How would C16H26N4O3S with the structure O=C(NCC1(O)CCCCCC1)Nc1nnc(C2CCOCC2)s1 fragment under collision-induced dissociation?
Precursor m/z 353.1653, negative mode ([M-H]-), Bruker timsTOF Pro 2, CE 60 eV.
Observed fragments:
high (>30%)	72.987
mid (5-30%)	93.047 [C5H5N2-] 184.055 [C7H10N3OS-]
low (<5%)	112.026 [C4H4N2O2-]
